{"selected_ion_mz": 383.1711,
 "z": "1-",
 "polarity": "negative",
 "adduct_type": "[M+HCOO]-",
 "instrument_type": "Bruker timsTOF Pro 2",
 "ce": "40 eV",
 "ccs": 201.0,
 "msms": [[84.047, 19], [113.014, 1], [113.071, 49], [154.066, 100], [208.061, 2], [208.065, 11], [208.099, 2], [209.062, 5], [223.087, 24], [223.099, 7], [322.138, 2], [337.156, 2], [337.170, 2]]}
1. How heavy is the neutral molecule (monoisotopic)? 338.1743
2. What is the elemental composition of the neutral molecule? C19H22N4O2
3. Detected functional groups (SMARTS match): lactam; urea; benzene ring; pyridine; piperazine
4. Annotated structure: CC(NC(=O)N1CCNC(=O)C1C)c1ccc(-c2ccncc2)cc1
